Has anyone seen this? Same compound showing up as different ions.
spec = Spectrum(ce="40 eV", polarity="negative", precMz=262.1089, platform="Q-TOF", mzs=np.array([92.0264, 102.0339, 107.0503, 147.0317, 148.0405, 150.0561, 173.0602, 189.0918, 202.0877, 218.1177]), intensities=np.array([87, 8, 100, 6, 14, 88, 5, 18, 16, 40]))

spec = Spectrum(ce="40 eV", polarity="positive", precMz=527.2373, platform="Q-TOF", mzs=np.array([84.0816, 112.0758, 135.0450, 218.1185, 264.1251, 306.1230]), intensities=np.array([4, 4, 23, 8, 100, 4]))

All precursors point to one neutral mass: 263.1162 from 262.1089 as [M-H]-; 263.1150 from 527.2373 as [2M+H]+.
Give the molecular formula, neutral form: C14H17NO4
Top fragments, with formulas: from the [2M+H]+ precursor, 264.1251 C14H18NO4+, 218.1185 C13H16NO2+, 135.0450 C8H7O2+, 112.0758 C6H10NO+, 84.0816 C5H10N+
What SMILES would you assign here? COc1cccc(C(=O)N2CCC(C)(C(=O)O)C2)c1
